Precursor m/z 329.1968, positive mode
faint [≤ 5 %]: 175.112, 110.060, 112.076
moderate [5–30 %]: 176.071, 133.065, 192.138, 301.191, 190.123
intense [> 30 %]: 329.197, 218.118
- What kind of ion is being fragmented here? [M+H]+
- Give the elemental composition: C18H24N4O2
- Major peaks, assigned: 218.118 C13H16NO2+; 192.138 C12H18NO+; 190.123 C12H16NO+; 176.071 C10H10NO2+; 133.065 C9H9O+
- Resolved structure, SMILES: CCCOc1ccc2c(c1)CCN(C(=O)Cc1cn(CC)nn1)C2
- MS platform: Orbitrap ID-X
- Collision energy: NCE 20%
